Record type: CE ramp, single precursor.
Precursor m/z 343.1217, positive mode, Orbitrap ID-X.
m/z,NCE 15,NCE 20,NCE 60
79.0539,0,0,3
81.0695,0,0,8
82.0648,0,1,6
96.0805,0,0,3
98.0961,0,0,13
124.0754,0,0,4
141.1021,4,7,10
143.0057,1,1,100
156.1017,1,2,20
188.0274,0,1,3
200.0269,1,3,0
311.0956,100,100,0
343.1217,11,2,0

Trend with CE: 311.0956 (C15H17ClFN2O2+) dominant early, 143.0057 (C7H5ClF+) dominant late.
1. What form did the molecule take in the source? [M+H]+
2. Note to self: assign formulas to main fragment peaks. 311.0956 C15H17ClFN2O2+; 156.1017 C8H14NO2+; 143.0057 C7H5ClF+; 141.1021 C7H13N2O+; 98.0961 C6H12N+
3. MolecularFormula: C16H20ClFN2O3
4. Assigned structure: COC(=O)N1CCC(CNC(=O)Cc2c(F)cccc2Cl)CC1
